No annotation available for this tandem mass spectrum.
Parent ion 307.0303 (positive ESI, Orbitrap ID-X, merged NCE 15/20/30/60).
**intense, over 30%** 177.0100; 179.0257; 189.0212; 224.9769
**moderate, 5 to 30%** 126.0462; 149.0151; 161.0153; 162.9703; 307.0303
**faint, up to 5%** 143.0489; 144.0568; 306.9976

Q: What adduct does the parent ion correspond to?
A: [M+H]+
Q: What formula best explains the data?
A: C14H11ClN2O2S
Q: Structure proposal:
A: Cc1ccn(S(=O)(=O)c2ccc(Cl)c3ccccc23)n1
